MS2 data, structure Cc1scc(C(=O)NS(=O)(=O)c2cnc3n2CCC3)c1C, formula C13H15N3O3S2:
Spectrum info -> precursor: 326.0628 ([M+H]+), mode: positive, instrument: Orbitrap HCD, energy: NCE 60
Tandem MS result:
dominant [above 30% of base peak]: 111.0260 [C6H7S+]; 139.0210 [C7H7OS+]. intermediate [5-30%]: 58.9948. minor [below 5%]: 67.0540.
